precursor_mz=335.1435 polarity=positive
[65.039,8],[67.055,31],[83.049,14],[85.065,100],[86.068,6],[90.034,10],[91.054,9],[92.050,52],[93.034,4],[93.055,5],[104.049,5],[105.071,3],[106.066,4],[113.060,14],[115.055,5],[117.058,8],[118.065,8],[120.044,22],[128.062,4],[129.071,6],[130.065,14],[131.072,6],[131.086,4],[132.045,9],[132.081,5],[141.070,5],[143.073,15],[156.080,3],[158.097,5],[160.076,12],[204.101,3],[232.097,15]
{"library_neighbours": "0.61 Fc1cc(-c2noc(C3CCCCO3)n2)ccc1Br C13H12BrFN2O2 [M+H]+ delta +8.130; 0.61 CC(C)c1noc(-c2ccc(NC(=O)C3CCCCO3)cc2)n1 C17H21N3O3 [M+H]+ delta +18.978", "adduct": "[M+H]+", "formula": "C17H22N2O3S", "fragments": "92.050 C6H6N+; 85.065 C5H9O+; 67.055 C5H7+", "smiles": "O=C(Nc1cccc(C(=O)N2CCSCC2)c1)C1CCOCC1", "instrument": "Bruker timsTOF Pro 2", "collision_energy": "60 eV", "ccs": "186.4"}
